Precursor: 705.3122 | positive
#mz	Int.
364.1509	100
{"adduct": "[2M+Na]+", "formula": "C16H19N7O2", "precursor_ion": "C32H38N14NaO4+", "instrument": "Bruker timsTOF Pro 2", "collision_energy": "stepped 20/40/60 eV", "ccs": "260.8"}
